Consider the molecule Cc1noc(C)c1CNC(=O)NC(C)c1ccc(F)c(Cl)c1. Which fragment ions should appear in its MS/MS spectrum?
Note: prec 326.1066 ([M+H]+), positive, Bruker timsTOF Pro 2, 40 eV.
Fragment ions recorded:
> 30 %: [68.0500; 98.0604; 110.0604; 153.0666; 157.0219]
5–30 %: [82.0654; 86.0601; 101.0391; 102.0466; 109.0454; 111.0572; 121.0454; 122.0529; 137.0161]
CCS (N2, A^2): 169.6
